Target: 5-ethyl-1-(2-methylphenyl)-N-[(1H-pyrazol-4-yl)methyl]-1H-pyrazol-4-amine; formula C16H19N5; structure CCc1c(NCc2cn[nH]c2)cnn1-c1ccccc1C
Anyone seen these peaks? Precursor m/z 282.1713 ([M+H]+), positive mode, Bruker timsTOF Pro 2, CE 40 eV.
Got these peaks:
mz,intensity,formula
81.046,100,C4H5N2+
91.055,28,C7H7+
95.061,30,C5H7N2+
96.069,39,C5H8N2+
146.097,45,
158.097,45,
168.081,26,C12H10N+
185.108,53,C12H13N2+
